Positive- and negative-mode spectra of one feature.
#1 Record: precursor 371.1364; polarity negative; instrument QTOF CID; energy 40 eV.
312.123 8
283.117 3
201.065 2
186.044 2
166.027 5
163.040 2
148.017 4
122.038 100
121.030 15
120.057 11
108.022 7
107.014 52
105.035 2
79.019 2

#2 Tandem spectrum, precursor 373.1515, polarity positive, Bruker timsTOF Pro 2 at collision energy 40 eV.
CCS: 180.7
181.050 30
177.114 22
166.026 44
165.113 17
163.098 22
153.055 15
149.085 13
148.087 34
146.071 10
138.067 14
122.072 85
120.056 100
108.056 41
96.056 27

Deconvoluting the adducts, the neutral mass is 372.1437 from 371.1364 as [M-H]-; 372.1442 from 373.1515 as [M+H]+.
formula: C18H20N4O5
fragments: from the [M+H]+ precursor, 181.050 C9H9O4+; 148.087 C8H10N3+; 122.072 C6H8N3+; 120.056 C6H6N3+; 108.056 C5H6N3+
smiles: COc1cc(C(=O)O)ccc1OCC(=O)N1CCN(c2ncccn2)CC1
